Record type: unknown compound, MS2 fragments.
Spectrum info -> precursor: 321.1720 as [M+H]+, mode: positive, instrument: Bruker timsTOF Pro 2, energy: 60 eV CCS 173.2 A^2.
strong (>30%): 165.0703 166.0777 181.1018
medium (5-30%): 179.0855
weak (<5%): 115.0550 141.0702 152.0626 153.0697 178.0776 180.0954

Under [M+H]+, neutral M equals 321.1720 - 1.0073 = 320.1647 Da.
Mass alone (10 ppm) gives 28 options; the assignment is C19H20N4O, error +3.2 ppm, RDBE 12.
Peak-by-peak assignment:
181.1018 C14H13+, loss of C5H8N4O
179.0855 C14H11+, loss of C5H10N4O
178.0776 C14H10+, loss of C5H11N4O
166.0777 C13H10+, loss of C6H11N4O
165.0703 C13H9+, loss of C6H12N4O
Identified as Cc1cccc(-c2ccc(CNC(=O)CCn3cncn3)cc2)c1 (molecular formula C19H20N4O).
